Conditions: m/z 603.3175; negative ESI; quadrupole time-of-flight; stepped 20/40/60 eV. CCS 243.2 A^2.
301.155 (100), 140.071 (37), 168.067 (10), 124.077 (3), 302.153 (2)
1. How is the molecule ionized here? [2M-H]-
2. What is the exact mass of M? 302.1630
3. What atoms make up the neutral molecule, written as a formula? C17H22N2O3
4. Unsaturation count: 8
5. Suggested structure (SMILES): O=C(O)C1CCCN(CC(=O)N2CCCc3ccccc32)C1
